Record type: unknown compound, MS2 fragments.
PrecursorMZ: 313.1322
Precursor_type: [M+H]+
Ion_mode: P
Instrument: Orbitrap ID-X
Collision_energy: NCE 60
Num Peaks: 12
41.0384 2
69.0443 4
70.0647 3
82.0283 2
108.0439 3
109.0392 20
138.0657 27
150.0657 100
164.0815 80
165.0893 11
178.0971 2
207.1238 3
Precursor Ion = C13H21N4O3S+
Formula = C13H20N4O3S
Smiles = COc1ccnc(N2CC(CN(C)S(=O)(=O)C3CC3)C2)n1
